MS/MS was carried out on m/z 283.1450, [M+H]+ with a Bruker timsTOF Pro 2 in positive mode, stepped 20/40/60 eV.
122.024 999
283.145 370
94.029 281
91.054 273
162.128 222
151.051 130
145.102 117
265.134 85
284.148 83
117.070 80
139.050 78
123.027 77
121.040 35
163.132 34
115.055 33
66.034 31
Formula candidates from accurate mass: C10H18N8S (+0.7 ppm), C17H18N2O2 (+3.2 ppm), C12H19ClN6 (+6.2 ppm); 22 CHNOPSFCl formulas within 10 ppm. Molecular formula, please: C17H18N2O2. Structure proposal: c1(O)ncccc1C(=O)N1CCCC1Cc1ccccc1. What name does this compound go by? 3-(2-benzylpyrrolidine-1-carbonyl)pyridin-2-ol.
